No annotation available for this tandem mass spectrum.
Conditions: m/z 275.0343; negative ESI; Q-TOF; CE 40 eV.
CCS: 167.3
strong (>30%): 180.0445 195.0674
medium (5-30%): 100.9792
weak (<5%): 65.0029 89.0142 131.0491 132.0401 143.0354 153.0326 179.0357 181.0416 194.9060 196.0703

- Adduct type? [M-H]-
- Predicted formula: C12H9ClN4O2
- Structure, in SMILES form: Cn1[nH]cc2c(=NC(=O)c3ccoc3Cl)ccnc1-2
